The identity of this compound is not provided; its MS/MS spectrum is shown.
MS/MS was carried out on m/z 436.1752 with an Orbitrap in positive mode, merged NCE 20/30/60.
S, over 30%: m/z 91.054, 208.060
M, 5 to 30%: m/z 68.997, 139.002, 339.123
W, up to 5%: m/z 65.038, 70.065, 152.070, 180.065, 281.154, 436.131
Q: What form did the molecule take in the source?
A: [M+H]+
Q: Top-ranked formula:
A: C25H25NO6
Q: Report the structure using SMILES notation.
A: COc1ccc(C2CCCN2C(=O)c2cc(=O)c(OCc3ccccc3)co2)c(OC)c1
